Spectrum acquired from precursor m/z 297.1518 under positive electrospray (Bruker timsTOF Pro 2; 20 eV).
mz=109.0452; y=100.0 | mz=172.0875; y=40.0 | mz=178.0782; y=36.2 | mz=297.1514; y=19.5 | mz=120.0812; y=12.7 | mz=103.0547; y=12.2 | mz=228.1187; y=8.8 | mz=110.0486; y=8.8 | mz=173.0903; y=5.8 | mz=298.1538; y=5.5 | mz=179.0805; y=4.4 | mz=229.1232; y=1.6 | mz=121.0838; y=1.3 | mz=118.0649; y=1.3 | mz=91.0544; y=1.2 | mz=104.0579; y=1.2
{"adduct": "[M+H]+", "neutral_mass": "296.1437", "candidate_formulas": "C17H17FN4 (+2.7 ppm), C13H22F2O5 (+3.4 ppm), C11H19F3N4O2 (-5.0 ppm), C12H23F2N2O2P (-6.7 ppm), C16H21FO4 (+7.2 ppm); 25 CHNOPSFCl formulas within 10 ppm", "formula": "C17H17FN4", "fragments": "172.0875 C10H10N3+, 120.0812 C8H10N+, 109.0452 C7H6F+", "diagnostic_ions": "109.0452 = fluorobenzyl", "rdbe": "11", "smiles": "Fc1ccc(CNC(Cn2cncn2)c2ccccc2)cc1", "name": "[(4-fluorophenyl)methyl][1-phenyl-2-(1H-1,2,4-triazol-1-yl)ethyl]amine"}
